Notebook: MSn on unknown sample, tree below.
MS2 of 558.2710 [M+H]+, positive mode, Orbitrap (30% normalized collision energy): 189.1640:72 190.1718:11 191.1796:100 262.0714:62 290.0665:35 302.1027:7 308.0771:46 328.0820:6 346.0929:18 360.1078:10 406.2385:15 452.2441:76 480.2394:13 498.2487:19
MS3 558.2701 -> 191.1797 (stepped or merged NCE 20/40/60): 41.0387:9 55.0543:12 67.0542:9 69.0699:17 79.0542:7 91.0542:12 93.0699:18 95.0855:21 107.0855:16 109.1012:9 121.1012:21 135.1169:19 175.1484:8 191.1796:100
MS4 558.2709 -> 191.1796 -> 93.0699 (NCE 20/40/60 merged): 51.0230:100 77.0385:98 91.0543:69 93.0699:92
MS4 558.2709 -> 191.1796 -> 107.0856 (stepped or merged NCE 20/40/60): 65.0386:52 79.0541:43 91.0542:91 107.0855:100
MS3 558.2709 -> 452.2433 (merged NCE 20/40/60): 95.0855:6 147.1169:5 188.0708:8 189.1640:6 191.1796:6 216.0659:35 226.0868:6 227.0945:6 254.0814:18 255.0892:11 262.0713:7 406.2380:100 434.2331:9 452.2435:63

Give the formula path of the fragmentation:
C30H40NO9+ -(C16H17NO9)-> C14H23+ -(C7H14)-> C7H9+
C30H40NO9+ -(C16H17NO9)-> C14H23+ -(C6H12)-> C8H11+
C30H40NO9+ -(C3H6O4)-> C27H34NO5+
Candidate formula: C30H39NO9
Class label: Organic acids and derivatives > Carboxylic acids and derivatives > Amino acids, peptides, and analogues
Candidate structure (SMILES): C1CC2(C)C(CCC(C)C23Cc2c(O)cc4c(c2O3)CN(C(CCC(=O)O)C(=O)O)C4=O)C(C)(C)C1OC(C)=O
